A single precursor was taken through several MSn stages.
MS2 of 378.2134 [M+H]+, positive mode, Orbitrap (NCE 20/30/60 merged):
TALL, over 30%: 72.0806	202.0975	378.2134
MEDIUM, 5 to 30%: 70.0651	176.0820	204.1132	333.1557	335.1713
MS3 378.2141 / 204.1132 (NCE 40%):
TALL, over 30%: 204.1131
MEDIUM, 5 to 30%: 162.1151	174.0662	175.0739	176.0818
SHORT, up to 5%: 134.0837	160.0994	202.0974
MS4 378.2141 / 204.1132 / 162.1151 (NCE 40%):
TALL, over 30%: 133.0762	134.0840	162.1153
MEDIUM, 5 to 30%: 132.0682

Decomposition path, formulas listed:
C18H28N5O4+, minus C7H14N2O3 gives C11H14N3O+, minus CNO gives C10H14N2+
{"formula": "C18H27N5O4", "smiles": "COC(=O)C1CN(C(=O)NCc2ccnc(N3CCN(C)CC3)c2)CCO1"}
